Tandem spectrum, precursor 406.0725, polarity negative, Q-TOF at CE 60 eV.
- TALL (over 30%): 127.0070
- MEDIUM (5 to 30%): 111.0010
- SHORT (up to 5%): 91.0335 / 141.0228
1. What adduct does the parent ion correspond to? [M-H]-
2. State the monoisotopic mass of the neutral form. 407.0803
3. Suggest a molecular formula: C19H19Cl2N3O3
4. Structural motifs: amide; methoxy; benzene ring; pyridine; piperidine; aryl chloride
5. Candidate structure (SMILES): COc1ccc(Cl)cc1C(=O)N1CCC(C(=O)Nc2ccc(Cl)cn2)CC1
